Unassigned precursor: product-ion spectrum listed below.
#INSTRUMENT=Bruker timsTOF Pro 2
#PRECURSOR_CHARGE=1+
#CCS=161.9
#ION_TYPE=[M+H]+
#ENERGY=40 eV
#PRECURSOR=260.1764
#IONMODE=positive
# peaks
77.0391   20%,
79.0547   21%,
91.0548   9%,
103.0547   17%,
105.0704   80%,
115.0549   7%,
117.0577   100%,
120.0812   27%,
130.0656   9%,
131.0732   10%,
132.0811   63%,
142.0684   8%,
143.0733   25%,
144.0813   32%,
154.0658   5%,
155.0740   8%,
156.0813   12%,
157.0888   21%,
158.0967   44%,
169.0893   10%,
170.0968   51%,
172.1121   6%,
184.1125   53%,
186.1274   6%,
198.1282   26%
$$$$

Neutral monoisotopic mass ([M+H]+): 260.1764 - 1.0073 = 259.1691 Da
Mass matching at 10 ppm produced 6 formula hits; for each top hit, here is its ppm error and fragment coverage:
C12H22FN3O2 -1.9 ppm, 3%
C15H21N3O +2.6 ppm, 98%
C13H26NO2P -3.8 ppm, 3%
C8H18FN9 +8.5 ppm, 92%
Going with C15H21N3O here - most fragments fit it, +2.6 ppm off, RDBE 7.
Which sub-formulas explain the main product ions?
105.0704 C8H9+, loss of C7H13N3O
103.0547 C8H7+, loss of C7H15N3O
91.0548 C7H7+, loss of C8H15N3O
77.0391 C6H5+, loss of C9H17N3O; phenyl
Match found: C15H21N3O / CCC(C)(O)Cc1cn(-c2c(C)cccc2C)nn1
